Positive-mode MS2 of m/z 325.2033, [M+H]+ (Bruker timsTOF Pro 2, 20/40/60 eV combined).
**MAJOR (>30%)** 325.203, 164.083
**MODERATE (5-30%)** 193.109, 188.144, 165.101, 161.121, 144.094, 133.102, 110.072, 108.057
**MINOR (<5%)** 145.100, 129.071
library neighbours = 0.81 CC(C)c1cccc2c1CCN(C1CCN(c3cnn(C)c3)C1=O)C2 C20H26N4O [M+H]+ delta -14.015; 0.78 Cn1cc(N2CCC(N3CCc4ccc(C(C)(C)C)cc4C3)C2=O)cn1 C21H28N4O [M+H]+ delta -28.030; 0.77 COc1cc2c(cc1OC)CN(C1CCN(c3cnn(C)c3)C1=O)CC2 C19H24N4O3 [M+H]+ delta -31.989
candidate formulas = C11H26ClFN8 (+2.2 ppm), C19H24N4O (+3.1 ppm), C15H32O5S (-3.2 ppm), C13H26F2N4O3 (-3.9 ppm), C11H28N6O3S (+5.1 ppm); 23 CHNOPSFCl formulas within 10 ppm
formula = C19H24N4O
smiles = C1CC(N2CCc3cc(C)cc(C)c3C2)C(=O)N1c1cnn(C)c1
name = 3-(6,8-dimethyl-1,2,3,4-tetrahydroisoquinolin-2-yl)-1-(1-methyl-1H-pyrazol-4-yl)pyrrolidin-2-one
